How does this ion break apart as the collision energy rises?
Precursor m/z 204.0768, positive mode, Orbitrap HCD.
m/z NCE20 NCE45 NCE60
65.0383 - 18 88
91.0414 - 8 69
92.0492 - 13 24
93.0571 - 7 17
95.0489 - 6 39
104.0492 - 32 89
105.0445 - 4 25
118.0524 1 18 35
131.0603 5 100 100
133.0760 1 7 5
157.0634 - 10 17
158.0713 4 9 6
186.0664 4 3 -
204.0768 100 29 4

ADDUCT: [M+H]+
FRAGMENTS: 157.0634 C9H7N3+
FORMULA: C10H9N3O2
SMILES: O=C(O)c1cc2nccc(C3CC3)n2n1
